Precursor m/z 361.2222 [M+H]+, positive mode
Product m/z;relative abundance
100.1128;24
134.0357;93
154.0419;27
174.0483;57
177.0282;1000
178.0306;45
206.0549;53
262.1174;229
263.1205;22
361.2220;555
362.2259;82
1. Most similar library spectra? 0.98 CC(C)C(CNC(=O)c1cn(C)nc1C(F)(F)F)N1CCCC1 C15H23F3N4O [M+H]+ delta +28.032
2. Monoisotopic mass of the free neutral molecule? 360.2137
3. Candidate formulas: C17H30F2N4S (-2.8 ppm), C17H27F3N4O (+3.4 ppm), C15H24N10O (+4.1 ppm); 31 CHNOPSFCl formulas within 10 ppm
4. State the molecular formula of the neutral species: C17H27F3N4O
5. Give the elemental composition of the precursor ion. C17H28F3N4O+
6. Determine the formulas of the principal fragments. 262.1174 C11H15F3N3O+; 177.0282 C6H4F3N2O+; 134.0357 C6H4N3O+
7. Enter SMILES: CC(C)C(CNC(=O)c1cn(C)nc1C(F)(F)F)N1CCCCCC1
8. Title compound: N-[2-(azepan-1-yl)-3-methylbutyl]-1-methyl-3-(trifluoromethyl)-1H-pyrazole-4-carboxamide
9. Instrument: Bruker timsTOF Pro 2
10. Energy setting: stepped 20/40/60 eV
11. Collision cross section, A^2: 182.6
